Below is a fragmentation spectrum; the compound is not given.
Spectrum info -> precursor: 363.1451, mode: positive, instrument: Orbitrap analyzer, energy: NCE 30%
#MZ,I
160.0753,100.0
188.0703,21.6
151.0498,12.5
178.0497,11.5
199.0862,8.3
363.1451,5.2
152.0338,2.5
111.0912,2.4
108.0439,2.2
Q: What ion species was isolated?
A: [M+H]+
Q: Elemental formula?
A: C20H18N4O3
Q: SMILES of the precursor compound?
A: c1(C(N)=O)ncoc1C1C2CC1N(C(=O)c1nc3ccccc3cc1C)C2
